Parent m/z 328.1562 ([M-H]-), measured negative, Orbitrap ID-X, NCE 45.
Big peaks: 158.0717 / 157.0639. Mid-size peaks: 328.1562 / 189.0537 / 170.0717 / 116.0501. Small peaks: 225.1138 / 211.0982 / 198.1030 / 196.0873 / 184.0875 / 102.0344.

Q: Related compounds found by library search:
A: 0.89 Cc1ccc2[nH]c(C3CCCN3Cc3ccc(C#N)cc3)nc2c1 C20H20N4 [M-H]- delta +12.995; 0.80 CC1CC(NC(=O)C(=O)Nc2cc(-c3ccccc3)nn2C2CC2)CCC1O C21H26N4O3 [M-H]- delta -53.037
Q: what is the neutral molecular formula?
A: C20H19N5
Q: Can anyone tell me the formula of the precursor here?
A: C20H18N5-
Q: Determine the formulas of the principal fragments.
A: 158.0717 C9H8N3-; 157.0639 C9H7N3-; 116.0501 C8H6N-
Q: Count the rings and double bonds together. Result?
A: 14
Q: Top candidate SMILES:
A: c1ccccc1-c1n[nH]c(C2CCCN2Cc2ccc(C#N)cc2)n1
